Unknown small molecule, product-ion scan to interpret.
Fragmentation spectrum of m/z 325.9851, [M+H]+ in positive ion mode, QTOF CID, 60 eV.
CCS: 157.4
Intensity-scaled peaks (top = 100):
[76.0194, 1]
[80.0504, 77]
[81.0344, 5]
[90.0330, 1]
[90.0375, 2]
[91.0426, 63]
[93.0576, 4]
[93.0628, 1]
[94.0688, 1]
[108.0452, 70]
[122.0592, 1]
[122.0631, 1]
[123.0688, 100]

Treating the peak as [M+H]+ leaves a neutral of 325.9851 - 1.0073 = 324.9778 Da.
The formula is C13H12BrNO2S (+1.9 ppm, RDBE 8).
Explaining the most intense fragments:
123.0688 C7H9NO+, loss of C6H4BrOS
108.0452 C6H6NO+, loss of C7H7BrOS
93.0576 C6H7N+, loss of C7H6BrO2S
91.0426 C6H5N+, loss of C7H8BrO2S
80.0504 C5H6N+, loss of C8H7BrO2S
Fragment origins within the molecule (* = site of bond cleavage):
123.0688 *Cc1cccc(OC)n1
108.0452 *c1cccc(OC)n1
93.0576 *Cc1cccc(*)n1
91.0426 *Cc1cccc(*)n1
Match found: C13H12BrNO2S / COc1cccc(CS(=O)c2cccc(Br)c2)n1
WARNING: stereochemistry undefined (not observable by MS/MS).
